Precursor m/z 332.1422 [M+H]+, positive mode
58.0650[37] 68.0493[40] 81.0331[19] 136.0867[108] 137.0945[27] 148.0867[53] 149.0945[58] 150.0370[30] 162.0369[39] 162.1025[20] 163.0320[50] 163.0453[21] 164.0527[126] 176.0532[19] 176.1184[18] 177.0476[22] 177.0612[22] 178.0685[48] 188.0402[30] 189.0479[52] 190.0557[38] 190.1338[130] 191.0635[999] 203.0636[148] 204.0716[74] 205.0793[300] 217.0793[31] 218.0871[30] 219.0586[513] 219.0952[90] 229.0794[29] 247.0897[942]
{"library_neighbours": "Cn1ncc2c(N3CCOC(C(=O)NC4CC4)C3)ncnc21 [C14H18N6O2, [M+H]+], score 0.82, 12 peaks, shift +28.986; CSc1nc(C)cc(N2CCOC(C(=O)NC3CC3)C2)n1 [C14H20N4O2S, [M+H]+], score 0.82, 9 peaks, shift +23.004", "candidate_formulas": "C9H25N5O4S2 (+0.4 ppm), C17H21N3O2S (-1.6 ppm), C11H24Cl2FN5O (+2.2 ppm), C12H21F4N3OS (+2.3 ppm), C11H27Cl2N5S (-4.5 ppm); 26 CHNOPSFCl formulas within 5 ppm", "formula": "C17H21N3O2S", "precursor_ion": "C17H22N3O2S+", "smiles": "CCc1cccc2sc(N3CCOC(C(=O)NC4CC4)C3)nc12", "instrument": "Orbitrap ID-X", "collision_energy": "NCE 60"}
